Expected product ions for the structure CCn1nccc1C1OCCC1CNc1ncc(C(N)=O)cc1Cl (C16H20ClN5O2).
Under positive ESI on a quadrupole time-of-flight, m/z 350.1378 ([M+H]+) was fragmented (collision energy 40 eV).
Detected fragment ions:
83.0491,2 C5H7O+ | 94.0652,4 C6H8N+ | 109.0762,3 C6H9N2+ | 121.0763,13 C7H9N2+ | 133.0760,2 C8H9N2+ | 136.0998,4 C8H12N2+ | 137.1076,12 C8H13N2+ | 139.0066,4 C6H4ClN2+ | 149.1075,10 C9H13N2+ | 151.0867,4 C8H11N2O+ | 155.0009,3 C6H4ClN2O+ | 167.0012,20 C7H4ClN2O+ | 167.1185,100 C9H15N2O+ | 179.1186,6 C10H15N2O+ | 184.0276,94 C7H7ClN3O+
Collision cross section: 169.2
